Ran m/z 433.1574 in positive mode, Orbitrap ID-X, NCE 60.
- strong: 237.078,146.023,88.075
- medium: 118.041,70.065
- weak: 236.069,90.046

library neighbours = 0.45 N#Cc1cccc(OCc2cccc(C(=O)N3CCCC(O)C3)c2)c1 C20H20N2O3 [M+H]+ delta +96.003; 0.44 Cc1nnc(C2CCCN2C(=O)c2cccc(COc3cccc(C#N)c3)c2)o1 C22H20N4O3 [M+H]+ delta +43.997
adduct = [M+H]+
neutral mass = 432.1508
formula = C25H24N2O3S
fragments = 237.078 C15H11NO2+; 146.023 C8H4NO2+; 88.075 C4H10NO+
rdbe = 15
groups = amide; thioether; benzene ring; morpholine
smiles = O=C(Nc1ccccc1C(=O)N1CCOCC1)c1ccc(CSc2ccccc2)cc1
